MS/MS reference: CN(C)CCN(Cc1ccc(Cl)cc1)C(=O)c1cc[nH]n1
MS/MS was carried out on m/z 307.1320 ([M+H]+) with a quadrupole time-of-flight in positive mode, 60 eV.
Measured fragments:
125.0159|999 [C7H6Cl+] 89.0395|149 [C7H5+] 99.0005|93
CCS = 172.2
